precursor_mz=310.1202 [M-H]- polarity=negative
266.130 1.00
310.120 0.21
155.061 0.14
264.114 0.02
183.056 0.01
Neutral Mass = 311.1270
Formula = C17H17N3O3
Neutral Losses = CO2 (carbon dioxide) to 266.130
Smiles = O=C(O)C1CCCCN1C(=O)c1cnc(-c2ccccc2)nc1
Instrument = Bruker timsTOF Pro 2
Collision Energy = 20 eV
Ccs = 179.4
